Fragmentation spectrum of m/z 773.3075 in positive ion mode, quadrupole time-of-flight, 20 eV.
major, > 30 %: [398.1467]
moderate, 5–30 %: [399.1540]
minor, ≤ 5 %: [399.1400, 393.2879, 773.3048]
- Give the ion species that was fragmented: [2M+Na]+
- Formula: C22H21N3O3
- RDB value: 14
